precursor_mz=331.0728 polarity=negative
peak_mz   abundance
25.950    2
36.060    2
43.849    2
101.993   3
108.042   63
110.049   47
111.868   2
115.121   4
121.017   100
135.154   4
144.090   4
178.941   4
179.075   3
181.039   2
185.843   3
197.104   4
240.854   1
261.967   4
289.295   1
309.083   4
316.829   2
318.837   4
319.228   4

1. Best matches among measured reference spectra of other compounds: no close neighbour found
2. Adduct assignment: [M-H]-
3. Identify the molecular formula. C16H13FN2O5
4. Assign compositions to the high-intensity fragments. 179.075 C10H10FNO-; 121.017 C6H3NO2-
5. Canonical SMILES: O=C(O)c1ccc(C(=O)NC2CCN(c3ccccc3F)C2=O)o1
6. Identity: 5-{[1-(2-fluorophenyl)-2-oxopyrrolidin-3-yl]carbamoyl}furan-2-carboxylic acid
7. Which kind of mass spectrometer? Bruker timsTOF Pro 2
8. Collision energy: 60 eV
9. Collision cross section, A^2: 184.6
